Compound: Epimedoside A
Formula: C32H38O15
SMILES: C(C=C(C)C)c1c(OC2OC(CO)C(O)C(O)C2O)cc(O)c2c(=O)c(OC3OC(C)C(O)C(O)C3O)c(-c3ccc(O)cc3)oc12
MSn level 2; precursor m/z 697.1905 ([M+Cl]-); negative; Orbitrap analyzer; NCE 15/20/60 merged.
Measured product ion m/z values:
strong (>30%): 353.1031 351.0874
medium (5-30%): 217.0500 661.2140 323.0928 298.0480
